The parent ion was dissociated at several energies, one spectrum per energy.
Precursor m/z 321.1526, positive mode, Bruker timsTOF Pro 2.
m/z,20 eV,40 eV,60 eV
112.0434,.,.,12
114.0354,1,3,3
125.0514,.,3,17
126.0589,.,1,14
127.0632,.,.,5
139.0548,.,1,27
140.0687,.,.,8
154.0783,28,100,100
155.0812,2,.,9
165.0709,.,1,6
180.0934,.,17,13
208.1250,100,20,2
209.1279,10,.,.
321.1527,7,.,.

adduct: [M+H]+
formula: C16H18F2N4O
smiles: CCc1ncnc(N2CCC(Oc3ncccc3F)CC2)c1F
